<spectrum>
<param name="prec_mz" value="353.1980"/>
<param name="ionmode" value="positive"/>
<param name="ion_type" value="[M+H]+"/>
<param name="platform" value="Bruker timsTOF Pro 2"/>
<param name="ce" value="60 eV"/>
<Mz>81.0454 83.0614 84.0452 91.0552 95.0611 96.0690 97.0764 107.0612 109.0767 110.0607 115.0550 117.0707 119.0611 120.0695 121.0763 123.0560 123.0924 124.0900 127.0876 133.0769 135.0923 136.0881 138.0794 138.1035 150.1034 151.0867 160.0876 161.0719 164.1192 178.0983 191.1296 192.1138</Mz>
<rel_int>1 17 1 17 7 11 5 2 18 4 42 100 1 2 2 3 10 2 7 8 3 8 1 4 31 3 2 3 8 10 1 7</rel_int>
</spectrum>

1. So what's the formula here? C20H24N4O2
2. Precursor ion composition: C20H25N4O2+
3. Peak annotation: 150.1034 C8H12N3+; 117.0707 C9H9+; 115.0550 C9H7+; 109.0767 C6H9N2+; 83.0614 C4H7N2+
4. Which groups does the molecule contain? amide, lactam, benzene ring, imidazole
5. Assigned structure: CN1C(=O)CCC(NC(=O)C2Cc3ccccc3C2)C1c1nccn1C
